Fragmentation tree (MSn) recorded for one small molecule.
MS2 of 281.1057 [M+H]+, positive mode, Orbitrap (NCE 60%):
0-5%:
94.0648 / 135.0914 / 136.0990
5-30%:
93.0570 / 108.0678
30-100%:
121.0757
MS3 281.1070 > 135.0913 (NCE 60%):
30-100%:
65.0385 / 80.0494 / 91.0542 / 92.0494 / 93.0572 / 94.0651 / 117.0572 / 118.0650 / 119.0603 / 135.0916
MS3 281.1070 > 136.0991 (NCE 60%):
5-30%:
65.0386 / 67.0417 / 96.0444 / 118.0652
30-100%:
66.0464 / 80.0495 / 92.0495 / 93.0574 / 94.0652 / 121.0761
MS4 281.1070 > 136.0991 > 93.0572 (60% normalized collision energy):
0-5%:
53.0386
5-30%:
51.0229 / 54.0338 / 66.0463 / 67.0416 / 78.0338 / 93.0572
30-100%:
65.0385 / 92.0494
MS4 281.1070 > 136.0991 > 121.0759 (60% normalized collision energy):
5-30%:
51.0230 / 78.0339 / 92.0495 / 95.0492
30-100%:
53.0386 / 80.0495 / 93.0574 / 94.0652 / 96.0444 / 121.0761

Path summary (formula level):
C12H17N4O2S+ -(C4H6N2O2S)-> C8H11N2+
C12H17N4O2S+ -(C4H5N2O2S)-> C8H12N2+ -(C2H5N)-> C6H7N+
C12H17N4O2S+ -(C4H5N2O2S)-> C8H12N2+ -(CH3)-> C7H9N2+
Q: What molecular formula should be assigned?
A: C12H16N4O2S
Q: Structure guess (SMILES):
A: CCN(c1cccnc1C)S(=O)(=O)c1ccnn1C
